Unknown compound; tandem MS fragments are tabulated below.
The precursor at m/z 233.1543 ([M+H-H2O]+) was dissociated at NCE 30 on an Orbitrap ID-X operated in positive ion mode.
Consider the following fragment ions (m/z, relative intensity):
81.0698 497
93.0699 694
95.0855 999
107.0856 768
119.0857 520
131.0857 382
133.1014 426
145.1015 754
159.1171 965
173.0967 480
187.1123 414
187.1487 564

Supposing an [M+H-H2O]+ ion, M works out to 233.1543 + 17.0033 = 250.1576 Da.
At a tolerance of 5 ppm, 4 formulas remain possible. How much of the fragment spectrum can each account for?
C8H22N6OS 0.0 ppm, 40%
C12H23FO4 -1.8 ppm, 20%
C15H22O3 +2.8 ppm, 100%
m/z 159.1171 cannot arise from C8H22N6OS, but from C15H22O3 it is readily C12H15+.
The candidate C15H22O3 wins on explained fragment intensity; error +2.8 ppm, RDBE 5.
Sub-formulas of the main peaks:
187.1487 C14H19+, loss of formic acid (or H2O + CO) (CH2O2)
159.1171 C12H15+, loss of C3H6O2
145.1015 C11H13+, loss of C4H8O2
119.0857 C9H11+, loss of C6H10O2
107.0856 C8H11+, loss of C7H10O2
95.0855 C7H11+, loss of C8H10O2
93.0699 C7H9+, loss of C8H12O2
Based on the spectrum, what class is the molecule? Terpene lactones
ID: C=CC(C)(O)CCC=C(C)C1CC=C(C)C(=O)O1  FORMULA: C15H22O3
